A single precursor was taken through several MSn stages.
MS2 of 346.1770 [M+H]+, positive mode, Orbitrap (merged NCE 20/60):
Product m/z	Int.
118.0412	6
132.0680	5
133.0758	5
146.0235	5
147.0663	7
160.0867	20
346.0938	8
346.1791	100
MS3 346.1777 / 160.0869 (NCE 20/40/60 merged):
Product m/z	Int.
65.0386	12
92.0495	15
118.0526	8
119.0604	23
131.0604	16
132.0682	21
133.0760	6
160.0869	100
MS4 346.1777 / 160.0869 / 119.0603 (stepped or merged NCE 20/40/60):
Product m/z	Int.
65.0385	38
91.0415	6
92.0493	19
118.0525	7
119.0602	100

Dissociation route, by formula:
C19H20N7+, minus C10H10N4 gives C9H10N3+, minus C2H3N gives C7H7N2+
{"formula": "C19H19N7", "smiles": "Cn1c(N2CC3CN(c4nccc(C#N)n4)CC3C2)nc2ccccc21"}
